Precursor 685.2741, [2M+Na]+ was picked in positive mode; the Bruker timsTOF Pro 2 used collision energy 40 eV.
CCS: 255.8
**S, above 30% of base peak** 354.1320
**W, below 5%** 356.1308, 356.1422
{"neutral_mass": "331.1420", "formula": "C18H21NO5", "fragments": "354.1320 C18H21NNaO5+"}
